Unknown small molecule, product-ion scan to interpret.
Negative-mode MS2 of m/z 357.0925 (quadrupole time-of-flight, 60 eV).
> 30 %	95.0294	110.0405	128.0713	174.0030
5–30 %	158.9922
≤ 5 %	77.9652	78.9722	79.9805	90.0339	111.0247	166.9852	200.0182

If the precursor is [M-H]-, then M = 357.0925 + 1.0073 = 358.0998 Da.
formula_candidates=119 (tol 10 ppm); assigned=C15H19FN2O5S; error=-0.3 ppm; rdbe=7
Working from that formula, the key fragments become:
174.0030 C6H5FNO2S-, loss of C9H13NO3
158.9922 C6H4FO2S-, loss of C9H14N2O3
128.0713 C6H10NO2-, loss of C9H8FNO3S
95.0294 C6H4F-, loss of C9H14N2O5S
78.9722 HNO2S-, loss of C15H17FNO3
Here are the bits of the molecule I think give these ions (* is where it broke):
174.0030 *NS(=O)(=O)c1ccc(F)cc1
158.9922 *S(=O)(=O)c1ccc(F)cc1
128.0713 *NC1(C(=O)O)CCCC1
95.0294 *c1ccc(F)cc1
Result: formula C15H19FN2O5S, SMILES CC(NS(=O)(=O)c1ccc(F)cc1)C(=O)NC1(C(=O)O)CCCC1
